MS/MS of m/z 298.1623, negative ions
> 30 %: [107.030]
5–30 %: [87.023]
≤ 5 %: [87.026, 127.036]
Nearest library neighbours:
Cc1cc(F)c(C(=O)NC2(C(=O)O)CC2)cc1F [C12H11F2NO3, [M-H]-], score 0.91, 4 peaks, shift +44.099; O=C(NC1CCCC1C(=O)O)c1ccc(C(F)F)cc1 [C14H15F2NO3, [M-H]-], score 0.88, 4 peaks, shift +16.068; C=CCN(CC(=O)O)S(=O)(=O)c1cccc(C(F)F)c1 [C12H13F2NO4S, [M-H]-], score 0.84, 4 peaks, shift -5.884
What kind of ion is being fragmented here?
[M-H]-
What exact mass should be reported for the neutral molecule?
299.1697
Possible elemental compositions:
C16H23F2NO2 (-0.4 ppm), C16H26FNOS (-7.8 ppm), C10H26ClN5O3 (-9.5 ppm); 18 CHNOPSFCl formulas within 10 ppm
What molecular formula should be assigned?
C16H23F2NO2
Assigned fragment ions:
127.036 C7H5F2-, 107.030 C7H4F-, 87.023 C7H3-
Q: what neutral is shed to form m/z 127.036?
C9H17NO2
Groups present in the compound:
amide, alcohol, benzene ring, aryl fluoride
2D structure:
CCC(CC)(CCO)CNC(=O)c1cc(C)c(F)cc1F
Which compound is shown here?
N-(2,2-diethyl-4-hydroxybutyl)-2,4-difluoro-5-methylbenzamide
Instrument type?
Bruker timsTOF Pro 2
Which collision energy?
60 eV
Collision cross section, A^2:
172.5
